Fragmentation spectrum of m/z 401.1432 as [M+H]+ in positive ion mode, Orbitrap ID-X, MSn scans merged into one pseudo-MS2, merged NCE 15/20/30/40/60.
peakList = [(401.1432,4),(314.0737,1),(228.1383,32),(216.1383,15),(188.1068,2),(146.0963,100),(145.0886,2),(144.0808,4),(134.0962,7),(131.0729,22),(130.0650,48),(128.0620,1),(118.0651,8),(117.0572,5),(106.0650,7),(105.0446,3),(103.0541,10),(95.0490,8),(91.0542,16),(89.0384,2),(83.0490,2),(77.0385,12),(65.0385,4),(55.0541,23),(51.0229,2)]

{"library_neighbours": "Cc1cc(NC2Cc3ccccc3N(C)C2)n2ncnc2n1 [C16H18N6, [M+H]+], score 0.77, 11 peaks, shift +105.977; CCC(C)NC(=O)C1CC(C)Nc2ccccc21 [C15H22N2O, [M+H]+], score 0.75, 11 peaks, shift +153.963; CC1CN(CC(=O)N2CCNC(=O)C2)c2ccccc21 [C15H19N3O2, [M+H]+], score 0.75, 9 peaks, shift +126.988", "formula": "C22H22ClFN2O2", "precursor_ion": "C22H23ClFN2O2+", "smiles": "c1cc2c(cc1CNC(=O)c1cc(F)ccc1Cl)CCCN2C(=O)C1CCC1", "name": "2-CHLORO-N-[(1-CYCLOBUTANECARBONYL-1,2,3,4-TETRAHYDROQUINOLIN-6-YL)METHYL]-5-FLUOROBENZAMIDE"}
